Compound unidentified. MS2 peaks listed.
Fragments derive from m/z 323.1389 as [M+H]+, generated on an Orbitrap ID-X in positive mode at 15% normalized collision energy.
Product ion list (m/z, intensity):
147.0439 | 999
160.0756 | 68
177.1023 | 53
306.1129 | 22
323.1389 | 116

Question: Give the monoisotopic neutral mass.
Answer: 322.1317
Question: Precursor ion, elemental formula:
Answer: C19H19N2O3+
Question: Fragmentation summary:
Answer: 177.1023 C10H13N2O+; 160.0756 C10H10NO+; 147.0439 C9H7O2+
Question: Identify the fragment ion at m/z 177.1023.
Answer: C10H13N2O+
Question: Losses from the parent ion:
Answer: C9H6O2 (a coumaroyl unit) to 177.1023
Question: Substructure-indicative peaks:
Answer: 147.0439 = coumaroyl acylium
Question: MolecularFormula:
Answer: C19H18N2O3
Question: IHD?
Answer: 12
Question: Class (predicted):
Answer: Organoheterocyclic compounds / Indoles and derivatives
Question: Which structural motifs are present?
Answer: amide, phenol, benzene ring, indole
Question: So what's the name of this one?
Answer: N-(p-Coumaroyl) Serotonin
Question: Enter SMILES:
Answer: O=C(C=Cc1ccc(O)cc1)NCCc1c[nH]c2ccc(O)cc12
